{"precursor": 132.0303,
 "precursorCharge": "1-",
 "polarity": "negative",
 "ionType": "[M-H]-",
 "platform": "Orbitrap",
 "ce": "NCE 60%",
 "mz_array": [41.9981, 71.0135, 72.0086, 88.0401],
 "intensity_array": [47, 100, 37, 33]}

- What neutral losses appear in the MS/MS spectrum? CO2 (carbon dioxide) to 88.0401; C2H4O2 (acetic acid) to 72.0086
- State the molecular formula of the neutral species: C4H7NO4
- Deduced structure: NC(CC(=O)O)C(=O)O
